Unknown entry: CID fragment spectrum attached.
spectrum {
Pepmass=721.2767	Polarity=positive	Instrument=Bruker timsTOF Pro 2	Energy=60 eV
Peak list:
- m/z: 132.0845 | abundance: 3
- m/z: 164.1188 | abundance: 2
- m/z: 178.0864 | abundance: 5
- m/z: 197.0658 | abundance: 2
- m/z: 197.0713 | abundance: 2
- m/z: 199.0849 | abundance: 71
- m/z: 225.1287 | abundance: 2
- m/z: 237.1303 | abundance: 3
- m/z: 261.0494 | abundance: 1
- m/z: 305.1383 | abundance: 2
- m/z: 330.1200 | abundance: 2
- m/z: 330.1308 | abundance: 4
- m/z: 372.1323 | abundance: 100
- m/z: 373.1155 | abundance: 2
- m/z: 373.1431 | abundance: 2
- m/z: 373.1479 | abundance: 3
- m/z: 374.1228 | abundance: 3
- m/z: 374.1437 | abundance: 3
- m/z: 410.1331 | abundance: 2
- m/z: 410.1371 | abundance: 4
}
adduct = [2M+Na]+
formula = C20H19N3O3
name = 2-(6-methoxy-1H-indole-2-carbonyl)-1,2,3,4-tetrahydroisoquinoline-1-carboxamide
smiles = COc1ccc2cc(C(=O)N3CCc4ccccc4C3C(N)=O)[nH]c2c1
